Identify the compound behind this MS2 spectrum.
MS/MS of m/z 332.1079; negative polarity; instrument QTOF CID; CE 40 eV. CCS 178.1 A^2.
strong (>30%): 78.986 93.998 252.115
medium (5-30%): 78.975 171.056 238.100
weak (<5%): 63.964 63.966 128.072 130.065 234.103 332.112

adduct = [M-H]-
neutral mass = 333.1147
precursor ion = C16H18N3O3S-
fragments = 252.115 C15H14N3O-; 238.100 C14H12N3O-; 171.056 C10H7N2O-; 93.998 CH4NO2S-; 78.986 CH3O2S-; 78.975 HNO2S-
formula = C16H19N3O3S
rdbe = 9
groups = amide; sulfonamide; benzene ring
smiles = Cn1cccc1C(=O)Nc1cccc2c1CCN(S(C)(=O)=O)C2
